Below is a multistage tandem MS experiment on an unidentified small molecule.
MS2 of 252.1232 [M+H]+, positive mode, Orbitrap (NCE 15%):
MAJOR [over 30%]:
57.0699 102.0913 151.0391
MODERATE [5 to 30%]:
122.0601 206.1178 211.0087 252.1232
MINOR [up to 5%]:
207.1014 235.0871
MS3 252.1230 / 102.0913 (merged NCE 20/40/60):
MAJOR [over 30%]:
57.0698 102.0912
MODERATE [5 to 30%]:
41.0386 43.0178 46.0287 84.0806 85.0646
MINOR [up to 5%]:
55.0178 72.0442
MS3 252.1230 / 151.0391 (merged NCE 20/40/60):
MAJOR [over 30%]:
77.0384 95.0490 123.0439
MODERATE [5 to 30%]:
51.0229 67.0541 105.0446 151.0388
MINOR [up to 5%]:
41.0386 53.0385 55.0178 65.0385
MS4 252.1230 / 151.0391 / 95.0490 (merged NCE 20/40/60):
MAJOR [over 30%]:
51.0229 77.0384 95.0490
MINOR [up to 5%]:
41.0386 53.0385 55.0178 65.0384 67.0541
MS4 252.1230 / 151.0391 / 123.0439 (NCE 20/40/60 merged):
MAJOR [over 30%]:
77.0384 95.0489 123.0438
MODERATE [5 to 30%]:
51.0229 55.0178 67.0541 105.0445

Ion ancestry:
C13H18NO4+, minus C8H6O3 gives C5H12NO+
C13H18NO4+, minus C5H11NO gives C8H7O3+, minus C2O2 gives C6H7O+
C13H18NO4+, minus C5H11NO gives C8H7O3+, minus CO gives C7H7O2+
formula	C13H17NO4
smiles	CC(C)(C)C(=O)NC(C(=O)O)c1ccc(O)cc1
